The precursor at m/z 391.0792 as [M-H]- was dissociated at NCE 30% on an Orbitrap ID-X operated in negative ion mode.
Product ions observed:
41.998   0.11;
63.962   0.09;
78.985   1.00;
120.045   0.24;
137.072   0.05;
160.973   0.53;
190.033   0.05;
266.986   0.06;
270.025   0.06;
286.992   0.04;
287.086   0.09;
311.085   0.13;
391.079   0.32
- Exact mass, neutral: 392.0864
- Precursor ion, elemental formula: C18H19N2O4S2-
- Are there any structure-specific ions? 41.998 = cyanate
- Elemental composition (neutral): C18H20N2O4S2
- Rings/DBs: 10
- Canonical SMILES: CS(=O)(=O)c1csc(C(=O)N2CCC(NC(=O)c3ccccc3)CC2)c1
